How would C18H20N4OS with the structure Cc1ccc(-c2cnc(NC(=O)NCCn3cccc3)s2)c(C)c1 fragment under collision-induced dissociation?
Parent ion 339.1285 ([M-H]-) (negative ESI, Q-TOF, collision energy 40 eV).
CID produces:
>30%:
203.064 [C11H11N2S-]
5-30%:
169.077	176.055 [C10H10NS-]
<5%:
204.059 [C10H10N3S-]
Ion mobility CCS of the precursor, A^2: 214.8
